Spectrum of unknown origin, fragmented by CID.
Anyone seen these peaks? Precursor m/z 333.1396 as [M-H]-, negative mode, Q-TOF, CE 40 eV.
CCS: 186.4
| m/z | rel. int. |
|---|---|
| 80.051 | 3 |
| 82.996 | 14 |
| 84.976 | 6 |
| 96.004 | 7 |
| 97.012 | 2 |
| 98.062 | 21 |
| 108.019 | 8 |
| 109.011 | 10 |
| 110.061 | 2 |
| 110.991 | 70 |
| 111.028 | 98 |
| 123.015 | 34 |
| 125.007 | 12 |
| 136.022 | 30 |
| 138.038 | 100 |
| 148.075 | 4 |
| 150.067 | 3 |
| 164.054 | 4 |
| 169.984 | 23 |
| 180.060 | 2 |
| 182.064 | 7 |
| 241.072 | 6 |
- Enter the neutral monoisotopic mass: 334.1463
- What's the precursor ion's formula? C16H21N4O2S-
- Fragment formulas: 138.038 C7H8NS-, 136.022 C7H6NS-, 125.007 C6H5OS-, 123.015 C6H5NS-, 111.028 C6H7S-, 110.991 C5H3OS-, 98.062 C5H8NO-, 82.996 C4H3S-
- Suggest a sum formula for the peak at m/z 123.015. C6H5NS-
- Loss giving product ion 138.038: C9H13N3O2
- Which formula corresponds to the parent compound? C16H22N4O2S
- rdbe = 8
- Functional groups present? urea, morpholine, thiophene, pyrazole
- In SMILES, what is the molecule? CC1CN(C(=O)Nc2cnn(C(C)C)c2)CC(c2ccsc2)O1
